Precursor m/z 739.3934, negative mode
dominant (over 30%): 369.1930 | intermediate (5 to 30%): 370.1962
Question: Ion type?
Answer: [2M-H]-
Question: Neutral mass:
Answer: 370.2005
Question: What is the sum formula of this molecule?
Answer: C20H26N4O3
Question: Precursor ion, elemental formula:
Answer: C40H51N8O6-
Question: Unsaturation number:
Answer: 10
Question: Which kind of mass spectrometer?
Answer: Bruker timsTOF Pro 2
Question: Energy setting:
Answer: 20/40/60 eV combined
Question: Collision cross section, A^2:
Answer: 283.9
